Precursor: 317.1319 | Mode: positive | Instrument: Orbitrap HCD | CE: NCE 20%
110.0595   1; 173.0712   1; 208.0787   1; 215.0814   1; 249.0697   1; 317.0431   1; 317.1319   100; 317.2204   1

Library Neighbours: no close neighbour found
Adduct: [M+H]+
Candidate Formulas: C17H20N2O2S (+0.2 ppm), C12H23F3N2S2 (-2.7 ppm), C11H23Cl2FN4O (+4.2 ppm); 26 CHNOPSFCl formulas within 5 ppm
Formula: C17H20N2O2S
Smiles: O=C(CSC1CCCC1)NCc1ccnc(-c2ccco2)c1
